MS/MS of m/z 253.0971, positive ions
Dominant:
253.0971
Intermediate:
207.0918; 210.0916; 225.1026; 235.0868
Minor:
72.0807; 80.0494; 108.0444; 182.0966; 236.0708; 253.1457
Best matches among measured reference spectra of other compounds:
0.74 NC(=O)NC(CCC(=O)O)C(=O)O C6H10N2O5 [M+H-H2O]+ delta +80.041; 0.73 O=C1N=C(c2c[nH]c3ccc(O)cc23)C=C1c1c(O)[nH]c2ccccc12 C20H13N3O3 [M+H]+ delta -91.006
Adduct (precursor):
[M+H]+
Candidate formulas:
C15H12N2O2 (-0.2 ppm), C10H13ClN6 (+3.2 ppm), C10H15F3N2S (-3.9 ppm); 12 CHNOPSFCl formulas within 5 ppm
Composition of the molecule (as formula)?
C15H12N2O2
Precursor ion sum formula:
C15H13N2O2+
Neutral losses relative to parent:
H3N (ammonia) to 236.0708, H2O (water) to 235.0868, CO (carbon monoxide) to 225.1026, CHNO (isocyanic acid) to 210.0916
Translate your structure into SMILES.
C(=C1C(=O)NC(=O)c2ccccc21)c1cccn1C
Instrument:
Orbitrap ID-X
Which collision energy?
NCE 20
